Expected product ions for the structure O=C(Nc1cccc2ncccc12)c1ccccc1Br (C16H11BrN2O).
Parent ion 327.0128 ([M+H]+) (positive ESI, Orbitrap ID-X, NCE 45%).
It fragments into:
[144.068, 44%][C9H8N2+] [145.076, 3%][C9H9N2+] [146.060, 88%] [171.055, 4%][C10H7N2O+] [182.944, 100%][C7H4BrO+] [247.087, 2%][C16H11N2O+] [327.013, 35%][C16H12BrN2O+]
